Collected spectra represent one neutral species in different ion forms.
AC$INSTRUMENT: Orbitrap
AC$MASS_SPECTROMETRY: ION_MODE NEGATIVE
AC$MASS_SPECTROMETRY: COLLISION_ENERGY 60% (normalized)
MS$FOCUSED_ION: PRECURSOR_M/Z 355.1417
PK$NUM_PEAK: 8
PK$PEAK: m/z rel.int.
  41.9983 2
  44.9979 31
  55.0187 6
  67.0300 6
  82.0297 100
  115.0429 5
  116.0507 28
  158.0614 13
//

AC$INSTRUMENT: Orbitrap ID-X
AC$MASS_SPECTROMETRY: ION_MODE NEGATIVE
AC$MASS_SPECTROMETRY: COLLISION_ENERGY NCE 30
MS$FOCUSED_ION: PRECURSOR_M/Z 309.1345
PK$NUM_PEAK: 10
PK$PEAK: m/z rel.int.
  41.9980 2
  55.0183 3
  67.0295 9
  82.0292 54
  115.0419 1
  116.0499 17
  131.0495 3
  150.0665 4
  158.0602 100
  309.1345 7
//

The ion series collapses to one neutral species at 310.1435 from 355.1417 as [M+HCOO]-, 310.1418 from 309.1345 as [M-H]-.
Formula: C17H18N4O2
Fragments: from the [M-H]- precursor, 158.0602 C10H8NO-; 150.0665 C7H8N3O-; 116.0499 C8H6N-; 82.0292 C4H4NO-; 67.0295 C3H3N2-
Smiles: Cc1onc(-c2ccccc2)c1C(=O)NCCCn1ccnc1
